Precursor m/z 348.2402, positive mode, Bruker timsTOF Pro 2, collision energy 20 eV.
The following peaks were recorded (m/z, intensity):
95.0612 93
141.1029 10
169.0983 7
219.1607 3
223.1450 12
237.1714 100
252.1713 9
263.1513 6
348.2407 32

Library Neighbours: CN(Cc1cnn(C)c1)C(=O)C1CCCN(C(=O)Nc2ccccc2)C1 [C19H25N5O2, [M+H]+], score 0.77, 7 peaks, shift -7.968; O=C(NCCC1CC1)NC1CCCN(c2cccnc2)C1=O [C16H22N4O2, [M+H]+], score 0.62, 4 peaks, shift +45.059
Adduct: [M+H]+
Candidate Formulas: C18H29N5O2 (+2.3 ppm), C15H30F5N3 (-8.8 ppm), C23H29N3 (-9.3 ppm); 13 CHNOPSFCl formulas within 10 ppm
Formula: C18H29N5O2
Rdbe: 7
Groups: amide; urea; piperidine; pyrazole
Smiles: CN(Cc1cnn(C)c1)C(=O)C1CCCN(C(=O)NC2CCCC2)C1
